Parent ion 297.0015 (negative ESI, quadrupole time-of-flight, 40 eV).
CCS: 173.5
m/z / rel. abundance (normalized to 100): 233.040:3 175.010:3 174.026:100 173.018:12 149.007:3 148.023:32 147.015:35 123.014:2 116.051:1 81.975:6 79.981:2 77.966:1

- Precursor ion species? [M-H]-
- Possible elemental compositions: C11H10N2O4S2 (+1.9 ppm), C10H15ClO4S2 (-4.2 ppm), C8H15Cl2F2O3P (-5.4 ppm), C5H13Cl2FN4O3S (+6.1 ppm); 74 CHNOPSFCl formulas within 10 ppm
- Write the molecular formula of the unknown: C11H10N2O4S2
- Unsaturation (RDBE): 8
- Structure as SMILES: COC(=O)c1nc(-c2ccc(S(N)(=O)=O)cc2)cs1
